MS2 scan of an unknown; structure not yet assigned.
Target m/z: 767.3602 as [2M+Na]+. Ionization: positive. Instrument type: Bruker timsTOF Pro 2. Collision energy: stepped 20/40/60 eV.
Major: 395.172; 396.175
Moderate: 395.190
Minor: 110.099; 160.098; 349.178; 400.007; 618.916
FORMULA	C21H25FN2O3
SMILES	COc1ccc(C(=O)N2CCC(NCc3cccc(F)c3)CC2)c(OC)c1
